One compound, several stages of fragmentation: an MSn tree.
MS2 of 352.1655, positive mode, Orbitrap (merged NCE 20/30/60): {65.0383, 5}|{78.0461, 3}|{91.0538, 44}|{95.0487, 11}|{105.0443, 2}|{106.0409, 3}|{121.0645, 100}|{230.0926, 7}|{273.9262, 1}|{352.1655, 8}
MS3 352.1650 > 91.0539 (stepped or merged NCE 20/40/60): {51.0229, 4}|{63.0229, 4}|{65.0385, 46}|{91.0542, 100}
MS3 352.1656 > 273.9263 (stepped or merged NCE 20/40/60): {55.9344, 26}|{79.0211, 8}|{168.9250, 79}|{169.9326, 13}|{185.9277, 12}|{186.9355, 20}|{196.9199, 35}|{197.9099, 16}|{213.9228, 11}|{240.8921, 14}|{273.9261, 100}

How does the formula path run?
C20H22N3O3+ -(C13H15N3O3)-> C7H7+
Question: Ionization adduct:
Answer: [M+H]+
Question: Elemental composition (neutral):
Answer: C20H21N3O3
Question: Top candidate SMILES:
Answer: CN(Cc1cccc(OC)c1)C(=O)c1cc(C2CC2)nc2onc(C)c12
